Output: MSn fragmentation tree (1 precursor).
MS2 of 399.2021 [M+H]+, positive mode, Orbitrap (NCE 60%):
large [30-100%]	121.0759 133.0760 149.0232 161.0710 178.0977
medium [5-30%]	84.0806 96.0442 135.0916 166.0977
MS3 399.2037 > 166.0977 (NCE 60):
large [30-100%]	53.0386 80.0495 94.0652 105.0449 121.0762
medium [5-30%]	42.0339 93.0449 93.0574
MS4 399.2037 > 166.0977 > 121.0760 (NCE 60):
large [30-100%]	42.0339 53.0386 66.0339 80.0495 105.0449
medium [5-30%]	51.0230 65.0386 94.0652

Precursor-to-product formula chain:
C21H27N4O4+ -(C13H15NO3)-> C8H12N3O+ -(CH3NO)-> C7H9N2+
Formula: C21H26N4O4
Smiles: Cn1cc(C2C(CNC(=O)c3cccc(C(=O)O)c3)CC(=O)N2C(C)(C)C)cn1
Name: rac-3-({[(2R,3S)-1-tert-butyl-2-(1-methyl-1H-pyrazol-4-yl)-5-oxopyrrolidin-3-yl]methyl}carbamoyl)benzoic acid
